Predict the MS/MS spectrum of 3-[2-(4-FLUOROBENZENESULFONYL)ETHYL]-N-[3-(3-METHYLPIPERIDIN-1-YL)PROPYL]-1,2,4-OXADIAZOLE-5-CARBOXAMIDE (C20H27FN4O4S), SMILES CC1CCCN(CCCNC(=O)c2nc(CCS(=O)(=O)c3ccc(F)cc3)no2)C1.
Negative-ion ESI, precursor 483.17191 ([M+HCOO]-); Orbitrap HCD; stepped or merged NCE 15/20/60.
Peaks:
**s (>30%)** 41.99818,437.16598,158.99181,417.16021
**m (5-30%)** 44.99778,95.02960,207.02307
**w (<5%)** 180.15074
